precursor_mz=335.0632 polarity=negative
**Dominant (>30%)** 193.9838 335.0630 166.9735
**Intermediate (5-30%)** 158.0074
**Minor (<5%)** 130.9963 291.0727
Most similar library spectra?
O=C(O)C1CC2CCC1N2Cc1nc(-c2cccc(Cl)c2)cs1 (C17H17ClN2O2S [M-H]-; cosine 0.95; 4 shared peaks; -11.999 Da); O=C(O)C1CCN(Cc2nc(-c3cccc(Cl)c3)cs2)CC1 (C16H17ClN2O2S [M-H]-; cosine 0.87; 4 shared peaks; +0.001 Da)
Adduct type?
[M-H]-
Chemical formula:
C16H17ClN2O2S
Which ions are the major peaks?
193.9838 C9H5ClNS-, 158.0074 C9H4NS-
Identify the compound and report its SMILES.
O=C(O)C1CCCN(Cc2nc(-c3cccc(Cl)c3)cs2)C1
Instrument:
Bruker timsTOF Pro 2
Which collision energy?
20/40/60 eV combined
Collision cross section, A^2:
192.0
